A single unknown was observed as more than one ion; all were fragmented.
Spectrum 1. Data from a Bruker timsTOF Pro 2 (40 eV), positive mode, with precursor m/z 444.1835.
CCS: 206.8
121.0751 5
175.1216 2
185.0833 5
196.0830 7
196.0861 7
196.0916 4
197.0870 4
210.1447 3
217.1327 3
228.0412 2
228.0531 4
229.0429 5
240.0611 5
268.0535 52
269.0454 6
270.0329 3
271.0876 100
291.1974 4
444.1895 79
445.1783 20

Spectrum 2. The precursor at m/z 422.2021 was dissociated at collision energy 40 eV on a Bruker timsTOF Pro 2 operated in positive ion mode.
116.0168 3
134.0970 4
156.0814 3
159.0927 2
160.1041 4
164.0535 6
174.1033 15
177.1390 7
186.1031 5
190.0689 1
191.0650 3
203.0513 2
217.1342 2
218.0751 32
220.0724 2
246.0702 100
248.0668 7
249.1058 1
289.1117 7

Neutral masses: 421.1943 from 444.1835 as [M+Na]+, 421.1948 from 422.2021 as [M+H]+.
1. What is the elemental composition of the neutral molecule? C23H27N5OS
2. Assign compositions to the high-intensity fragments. from the [M+Na]+ precursor, 271.0876 C13H16N2NaOS+; 268.0535 C14H10N3OS+; 229.0429 C12H9N2OS+; 196.0830 C10H11N3Na+; 121.0751 C7H9N2+
3. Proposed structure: Cc1ccc(-n2cnnc2SCC(=O)N2CCN(C)CC2c2ccccc2)cc1C
